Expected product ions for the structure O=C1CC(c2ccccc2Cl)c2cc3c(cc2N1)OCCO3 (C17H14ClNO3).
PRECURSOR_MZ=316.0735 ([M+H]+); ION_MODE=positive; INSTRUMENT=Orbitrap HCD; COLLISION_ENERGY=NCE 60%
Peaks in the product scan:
# m/z;Rel. Int.
137.015;272
138.994;96
148.039;90
150.054;307
152.070;218
165.010;235
178.050;96
186.055;358
204.065;656
238.086;999
274.063;77
298.063;109
